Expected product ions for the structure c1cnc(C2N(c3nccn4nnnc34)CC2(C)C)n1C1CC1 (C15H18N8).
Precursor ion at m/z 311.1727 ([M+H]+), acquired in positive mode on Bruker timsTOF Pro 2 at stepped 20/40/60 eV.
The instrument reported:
# M/Z | I(rel) %
82.0534 | 4
82.0661 | 3
94.0405 | 6
107.0610 | 11
121.0515 | 7
121.0766 | 4
122.0843 | 14
133.0762 | 3
163.1239 | 100
283.1674 | 8
